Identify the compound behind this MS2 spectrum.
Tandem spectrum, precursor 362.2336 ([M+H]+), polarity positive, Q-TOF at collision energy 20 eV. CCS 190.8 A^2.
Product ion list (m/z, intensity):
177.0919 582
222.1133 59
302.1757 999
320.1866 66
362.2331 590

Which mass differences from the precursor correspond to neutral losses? C3H6 (propene) to 320.1866. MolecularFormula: C21H31NO4. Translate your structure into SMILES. CC(C)OC1CCC(NC(=O)C(C)(C)c2ccc3c(c2)OCCO3)CC1.
